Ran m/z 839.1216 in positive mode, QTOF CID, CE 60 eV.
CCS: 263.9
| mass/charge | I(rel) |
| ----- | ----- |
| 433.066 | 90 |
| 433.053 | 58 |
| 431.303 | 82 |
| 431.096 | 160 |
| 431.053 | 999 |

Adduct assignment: [2M+Na]+
Deduce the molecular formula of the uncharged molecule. C19H18Cl2N2O4
What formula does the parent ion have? C38H36Cl4N4NaO8+
